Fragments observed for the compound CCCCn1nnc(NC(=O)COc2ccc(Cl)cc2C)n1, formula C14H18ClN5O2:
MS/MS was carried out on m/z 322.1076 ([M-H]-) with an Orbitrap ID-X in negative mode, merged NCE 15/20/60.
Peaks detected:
<5% | 165.0217 / 152.0820
5-30% | 236.0948 / 113.0714
>30% | 294.1004 / 141.0104
